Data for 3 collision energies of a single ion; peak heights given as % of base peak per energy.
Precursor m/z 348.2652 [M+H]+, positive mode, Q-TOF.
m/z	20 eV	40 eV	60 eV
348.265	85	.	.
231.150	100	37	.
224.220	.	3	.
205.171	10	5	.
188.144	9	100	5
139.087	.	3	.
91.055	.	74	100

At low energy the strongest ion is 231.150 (C14H19N2O+), but at high energy 91.055 (C7H7+) outgrows it.
1. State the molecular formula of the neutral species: C20H33N3O2
2. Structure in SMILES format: OCC(C)(NC(=O)NCC1CCN(Cc2ccccc2)CC1)C(C)C
